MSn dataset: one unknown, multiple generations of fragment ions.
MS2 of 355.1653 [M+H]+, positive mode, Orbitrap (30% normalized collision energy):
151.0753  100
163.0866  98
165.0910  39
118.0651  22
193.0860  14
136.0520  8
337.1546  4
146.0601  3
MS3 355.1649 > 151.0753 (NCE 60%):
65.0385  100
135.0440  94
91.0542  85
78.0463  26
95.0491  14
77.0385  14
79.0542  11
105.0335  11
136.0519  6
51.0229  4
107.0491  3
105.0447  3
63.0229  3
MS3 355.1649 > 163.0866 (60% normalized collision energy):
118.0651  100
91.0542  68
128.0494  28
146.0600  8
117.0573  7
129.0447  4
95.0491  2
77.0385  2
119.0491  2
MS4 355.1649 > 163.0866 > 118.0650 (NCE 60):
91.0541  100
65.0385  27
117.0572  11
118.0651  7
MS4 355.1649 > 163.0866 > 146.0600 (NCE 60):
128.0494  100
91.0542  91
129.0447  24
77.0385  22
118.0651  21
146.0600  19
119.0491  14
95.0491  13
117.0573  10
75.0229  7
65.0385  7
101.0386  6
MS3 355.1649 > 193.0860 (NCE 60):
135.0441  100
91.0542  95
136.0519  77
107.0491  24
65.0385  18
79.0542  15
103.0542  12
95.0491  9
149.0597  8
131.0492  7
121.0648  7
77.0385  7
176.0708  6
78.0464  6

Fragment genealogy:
C20H23N2O4+ -(C11H12N2O2)-> C9H11O2+
C20H23N2O4+ -(C11H12O3)-> C9H11N2O+ -(CH3NO)-> C8H8N+
C20H23N2O4+ -(C11H12O3)-> C9H11N2O+ -(H3N)-> C9H8NO+
C20H23N2O4+ -(C9H10N2O)-> C11H13O3+
Molecular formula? C20H22N2O4. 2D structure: COc1cccc(CCC(=O)NC2Cc3ccccc3NC2=O)c1OC.
